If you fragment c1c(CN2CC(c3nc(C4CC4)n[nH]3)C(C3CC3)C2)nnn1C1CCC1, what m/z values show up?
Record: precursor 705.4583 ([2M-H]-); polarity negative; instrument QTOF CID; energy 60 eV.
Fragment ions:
+ (0-5%) at m/z 174.1032 [C10H12N3-], 188.1204 [C11H14N3-].
++ (5-30%) at m/z 215.1307 [C12H15N4-], 296.1893, 324.2201.
+++ (30-100%) at m/z 217.1461 [C12H17N4-], 352.2259 [C19H26N7-].
Ion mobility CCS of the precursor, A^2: 264.4
